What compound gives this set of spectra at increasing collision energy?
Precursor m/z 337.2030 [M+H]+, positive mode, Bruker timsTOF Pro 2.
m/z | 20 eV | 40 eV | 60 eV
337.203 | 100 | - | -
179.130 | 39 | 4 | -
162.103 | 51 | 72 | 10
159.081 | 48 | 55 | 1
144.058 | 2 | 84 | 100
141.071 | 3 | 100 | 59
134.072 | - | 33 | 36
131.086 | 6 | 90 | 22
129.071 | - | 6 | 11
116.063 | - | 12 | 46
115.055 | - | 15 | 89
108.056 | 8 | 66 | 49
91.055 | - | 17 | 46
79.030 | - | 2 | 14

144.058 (C8H6N3+) becomes the base peak at high energy, while 337.203 (C20H25N4O+) holds that role at low energy.
Fragments	179.130 C9H15N4+; 162.103 C9H12N3+; 159.081 C11H11O+; 144.058 C8H6N3+; 141.071 C11H9+; 134.072 C7H8N3+; 131.086 C10H11+; 129.071 C10H9+
Formula	C20H24N4O
Smiles	Cc1ccccc1C1CC1C(=O)NC1CCN(c2ncccn2)CC1
